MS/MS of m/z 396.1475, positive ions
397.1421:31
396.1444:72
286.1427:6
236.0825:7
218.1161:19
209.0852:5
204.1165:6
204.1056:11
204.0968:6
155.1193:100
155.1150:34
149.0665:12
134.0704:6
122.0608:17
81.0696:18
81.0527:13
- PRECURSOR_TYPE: [M+Na]+
- Proposed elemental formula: C18H23N5O2S
- Top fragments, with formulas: 155.1193 C8H15N2O+; 149.0665 C6H10N2NaO+; 122.0608 C7H8NO+
- Write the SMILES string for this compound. Cc1ccc(NC(=O)c2nnc(CN3CCCC3C(=O)N(C)C)s2)cc1
- Which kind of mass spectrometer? Bruker timsTOF Pro 2
- Energy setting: 40 eV
- CCS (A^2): 204.9
